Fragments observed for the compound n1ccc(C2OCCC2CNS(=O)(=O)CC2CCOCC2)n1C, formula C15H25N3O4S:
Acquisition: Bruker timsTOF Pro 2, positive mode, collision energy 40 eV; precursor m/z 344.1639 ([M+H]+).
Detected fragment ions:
81.0701 0.073 <C6H9+>, 122.0842 0.054 <C7H10N2+>, 123.0919 0.117 <C7H11N2+>, 135.0924 0.120 <C8H11N2+>, 151.0873 0.041 <C8H11N2O+>, 153.1029 1.000 <C8H13N2O+>, 163.0430 0.298 <C6H11O3S+>, 165.1028 0.091 <C9H13N2O+>
Ion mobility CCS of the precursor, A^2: 181.4
